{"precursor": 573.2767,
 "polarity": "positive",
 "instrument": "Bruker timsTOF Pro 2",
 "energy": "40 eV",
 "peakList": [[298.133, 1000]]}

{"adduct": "[2M+Na]+", "formula": "C15H18FN3O", "fragments": "298.133 C15H18FN3NaO+"}
